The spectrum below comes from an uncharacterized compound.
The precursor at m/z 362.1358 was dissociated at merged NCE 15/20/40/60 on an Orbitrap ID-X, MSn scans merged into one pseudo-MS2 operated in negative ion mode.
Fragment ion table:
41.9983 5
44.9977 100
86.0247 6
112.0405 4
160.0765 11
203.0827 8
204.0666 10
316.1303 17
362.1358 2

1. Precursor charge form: [M+HCOO]-
2. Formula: C16H19N3O4
3. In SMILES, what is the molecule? NC(=O)C1CN(C(=O)c2ccc(C(=O)NC3CC3)cc2)CCO1
4. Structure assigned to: 4-[4-(cyclopropylcarbamoyl)benzoyl]morpholine-2-carboxamide
